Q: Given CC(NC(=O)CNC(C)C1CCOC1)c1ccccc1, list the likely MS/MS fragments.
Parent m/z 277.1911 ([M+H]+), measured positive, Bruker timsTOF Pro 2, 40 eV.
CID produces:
    77.0395	7
    79.0551	9
    103.0551	7
    105.0706	100
CCS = 171.9
